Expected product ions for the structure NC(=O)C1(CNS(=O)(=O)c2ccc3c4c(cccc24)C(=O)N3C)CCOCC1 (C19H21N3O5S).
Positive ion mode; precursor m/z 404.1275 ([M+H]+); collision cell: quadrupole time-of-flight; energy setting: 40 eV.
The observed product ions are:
peak_mz	INTENSITY [%]
182.061	100
184.076	4
198.055	95
246.023	10
275.049	7
CCS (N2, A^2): 196.5
